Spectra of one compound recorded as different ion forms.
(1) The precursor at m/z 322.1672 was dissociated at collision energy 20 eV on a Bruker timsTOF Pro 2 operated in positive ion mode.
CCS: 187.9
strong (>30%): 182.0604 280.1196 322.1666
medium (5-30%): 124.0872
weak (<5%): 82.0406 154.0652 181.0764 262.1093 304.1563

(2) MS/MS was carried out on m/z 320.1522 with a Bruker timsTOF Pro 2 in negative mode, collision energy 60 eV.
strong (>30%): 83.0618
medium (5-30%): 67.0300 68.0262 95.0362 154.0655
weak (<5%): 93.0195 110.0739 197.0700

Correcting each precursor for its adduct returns 321.1599 from 322.1672 as [M+H]+; 321.1595 from 320.1522 as [M-H]-.
formula	C18H19N5O
fragments	from the [M-H]- precursor, 154.0655 C11H8N-, 95.0362 C3H3N4-, 68.0262 C2H2N3-, 67.0300 C3H3N2-
name	5-phenyl-N-{[1-(propan-2-yl)-1H-1,2,4-triazol-5-yl]methyl}pyridine-3-carboxamide
smiles	CC(C)n1ncnc1CNC(=O)c1cncc(-c2ccccc2)c1
